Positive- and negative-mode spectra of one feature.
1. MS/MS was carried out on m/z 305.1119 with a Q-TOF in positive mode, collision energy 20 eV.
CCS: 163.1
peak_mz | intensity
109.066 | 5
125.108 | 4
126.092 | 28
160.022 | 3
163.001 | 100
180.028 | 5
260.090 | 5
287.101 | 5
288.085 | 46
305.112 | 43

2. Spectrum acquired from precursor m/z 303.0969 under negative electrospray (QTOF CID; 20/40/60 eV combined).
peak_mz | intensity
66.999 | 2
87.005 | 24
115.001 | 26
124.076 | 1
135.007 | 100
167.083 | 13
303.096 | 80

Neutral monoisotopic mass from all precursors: 304.1046 from 305.1119 as [M+H]+; 304.1042 from 303.0969 as [M-H]-.
Determine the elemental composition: C13H15F3N2O3
Main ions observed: from the [M+H]+ precursor, 288.085 C13H13F3NO3+, 287.101 C13H14F3N2O2+, 260.090 C12H13F3NO2+, 163.001 C6H2F3O2+, 126.092 C7H12NO+
Molecule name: N-(2,2-dimethyl-6-oxopiperidin-3-yl)-2-(trifluoromethyl)furan-3-carboxamide
Structure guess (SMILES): CC1(C)NC(=O)CCC1NC(=O)c1ccoc1C(F)(F)F
